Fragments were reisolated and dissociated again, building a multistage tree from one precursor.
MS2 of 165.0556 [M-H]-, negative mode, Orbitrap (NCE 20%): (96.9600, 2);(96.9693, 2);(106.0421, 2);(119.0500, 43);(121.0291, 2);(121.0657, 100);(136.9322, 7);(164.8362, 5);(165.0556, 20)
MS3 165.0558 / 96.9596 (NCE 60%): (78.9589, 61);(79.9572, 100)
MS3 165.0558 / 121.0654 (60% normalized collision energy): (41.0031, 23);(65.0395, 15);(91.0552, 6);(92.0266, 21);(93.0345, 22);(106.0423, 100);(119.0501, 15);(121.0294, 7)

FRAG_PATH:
C9H9O3-, minus CO2 gives C8H9O-
Question: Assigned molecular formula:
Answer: C9H10O3
Question: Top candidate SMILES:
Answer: O=C(O)CCc1cccc(O)c1
